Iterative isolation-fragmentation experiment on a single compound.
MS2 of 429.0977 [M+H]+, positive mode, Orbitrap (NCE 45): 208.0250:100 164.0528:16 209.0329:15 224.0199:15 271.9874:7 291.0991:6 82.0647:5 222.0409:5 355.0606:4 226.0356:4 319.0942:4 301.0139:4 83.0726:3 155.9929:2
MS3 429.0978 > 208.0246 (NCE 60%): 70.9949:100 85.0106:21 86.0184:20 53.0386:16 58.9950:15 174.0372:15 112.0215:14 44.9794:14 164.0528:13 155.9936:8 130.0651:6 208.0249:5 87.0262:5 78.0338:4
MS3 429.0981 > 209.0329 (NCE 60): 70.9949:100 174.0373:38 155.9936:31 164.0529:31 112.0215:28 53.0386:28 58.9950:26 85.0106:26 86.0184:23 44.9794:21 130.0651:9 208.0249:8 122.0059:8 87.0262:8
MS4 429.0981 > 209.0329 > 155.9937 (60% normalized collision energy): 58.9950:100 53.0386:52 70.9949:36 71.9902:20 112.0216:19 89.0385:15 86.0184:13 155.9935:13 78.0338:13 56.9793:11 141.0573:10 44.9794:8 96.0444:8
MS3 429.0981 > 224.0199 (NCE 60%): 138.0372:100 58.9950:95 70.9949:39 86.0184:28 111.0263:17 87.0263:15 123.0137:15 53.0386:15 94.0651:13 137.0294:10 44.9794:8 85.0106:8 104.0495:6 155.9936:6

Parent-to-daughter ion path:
C18H25N2O4S3+ -(C8H15NO4S)-> C10H10NS2+
C18H25N2O4S3+ -(C8H14NO4S)-> C10H11NS2+ -(C4H5)-> C6H6NS2+
C18H25N2O4S3+ -(C8H15NO3S)-> C10H10NOS2+
- Which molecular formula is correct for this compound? C18H24N2O4S3
- Into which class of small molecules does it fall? Organoheterocyclic compounds > Piperidines > Piperidinecarboxylic acids and derivatives
- Structure, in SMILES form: CCOC(=O)C1CCCN(S(=O)(=O)c2cc(-c3nc(C)c(C)s3)sc2C)C1
- Compound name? ETHYL 1-{[5-(4,5-DIMETHYL-1,3-THIAZOL-2-YL)-2-METHYLTHIOPHEN-3-YL]SULFONYL}PIPERIDINE-3-CARBOXYLATE
